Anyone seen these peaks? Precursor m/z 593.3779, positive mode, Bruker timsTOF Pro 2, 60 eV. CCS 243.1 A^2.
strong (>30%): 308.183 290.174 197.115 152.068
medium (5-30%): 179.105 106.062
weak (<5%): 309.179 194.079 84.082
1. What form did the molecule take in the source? [2M+Na]+
2. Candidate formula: C15H27NO4
3. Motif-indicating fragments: 84.082 = tetrahydropyridinium (piperidine type)
4. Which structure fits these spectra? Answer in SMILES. C1CCN(C(=O)CC(O)(CCC)CCC)C(C(=O)O)C1
